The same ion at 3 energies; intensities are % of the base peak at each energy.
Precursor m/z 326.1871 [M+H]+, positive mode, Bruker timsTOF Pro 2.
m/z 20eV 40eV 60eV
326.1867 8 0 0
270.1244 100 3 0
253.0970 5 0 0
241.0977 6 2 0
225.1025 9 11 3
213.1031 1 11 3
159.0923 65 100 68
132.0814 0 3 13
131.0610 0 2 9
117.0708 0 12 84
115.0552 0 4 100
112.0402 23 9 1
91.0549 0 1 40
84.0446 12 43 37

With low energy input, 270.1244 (C15H16N3O2+) is the prominent product ion; with high energy input, 115.0552 (C9H7+) is.
{"fragments": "270.1244 C15H16N3O2+; 225.1025 C14H13N2O+; 213.1031 C13H13N2O+; 159.0923 C10H11N2+; 117.0708 C9H9+; 115.0552 C9H7+; 91.0549 C7H7+; 84.0446 C4H6NO+", "formula": "C19H23N3O2", "smiles": "CC(C)(C)N1CC(c2nc(-c3ccc4c(c3)CCC4)no2)CC1=O", "name": "1-tert-butyl-4-[3-(2,3-dihydro-1H-inden-5-yl)-1,2,4-oxadiazol-5-yl]pyrrolidin-2-one"}
